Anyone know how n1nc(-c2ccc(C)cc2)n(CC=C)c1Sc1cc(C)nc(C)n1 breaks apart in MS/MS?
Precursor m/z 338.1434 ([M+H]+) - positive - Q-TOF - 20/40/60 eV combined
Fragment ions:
66.0341 5
81.0449 3
84.0027 2
107.0607 17 C6H7N2+
118.0657 7
128.0623 2
141.0494 2 C6H9N2S+
152.0408 8
198.1024 3 C12H12N3+
199.1000 2
232.0900 3 C12H14N3S+
239.1295 29
279.1607 3
297.1048 2 C15H15N5S+
338.1443 100 C18H20N5S+
Collision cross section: 183.4
